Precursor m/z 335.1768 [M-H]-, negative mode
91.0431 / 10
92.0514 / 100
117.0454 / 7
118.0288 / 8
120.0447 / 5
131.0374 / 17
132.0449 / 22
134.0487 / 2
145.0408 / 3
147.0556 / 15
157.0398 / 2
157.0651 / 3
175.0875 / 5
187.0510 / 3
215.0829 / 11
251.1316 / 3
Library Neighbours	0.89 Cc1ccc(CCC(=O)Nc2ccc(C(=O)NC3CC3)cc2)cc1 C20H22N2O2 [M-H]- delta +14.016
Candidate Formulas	C21H24N2O2 (+0.9 ppm), C8H23F3N8O3 (-1.3 ppm), C16H30FO4P (-7.4 ppm); 32 CHNOPSFCl formulas within 10 ppm
Formula	C21H24N2O2
Precursor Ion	C21H23N2O2-
Fragments	215.0829 C12H11N2O2-, 147.0556 C8H7N2O-, 132.0449 C8H6NO-, 131.0374 C8H5NO-, 118.0288 C7H4NO-, 117.0454 C7H5N2-, 92.0514 C6H6N-, 91.0431 C6H5N-
Groups	amide, benzene ring
Smiles	Cc1ccc(CCC(=O)Nc2ccc(C(=O)NC3CC3)cc2)c(C)c1
Instrument	Bruker timsTOF Pro 2
Collision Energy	60 eV
Ccs	199.9
